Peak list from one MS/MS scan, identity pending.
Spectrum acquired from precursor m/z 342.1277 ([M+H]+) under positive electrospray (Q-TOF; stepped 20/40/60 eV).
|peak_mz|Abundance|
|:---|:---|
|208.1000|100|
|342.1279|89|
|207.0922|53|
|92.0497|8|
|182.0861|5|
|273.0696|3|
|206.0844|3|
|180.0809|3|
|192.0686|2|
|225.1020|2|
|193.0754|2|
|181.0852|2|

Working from [M+H]+: M = 342.1277 - 1.0073 = 341.1204 Da.
Taking C18H19N3O2S from the 64 candidates at 10 ppm (+1.8 ppm error, RDBE 11).
Fragment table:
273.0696 C14H13N2O2S+, loss of C4H7N
208.1000 C14H12N2+, loss of C4H8NO2S
207.0922 C14H11N2+, loss of C4H9NO2S
206.0844 C14H10N2+, loss of C4H10NO2S
Identified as c1cc(-c2cn3cc(C)ccc3n2)cc(S(=O)(=O)N2CCCC2)c1 (molecular formula C18H19N3O2S).
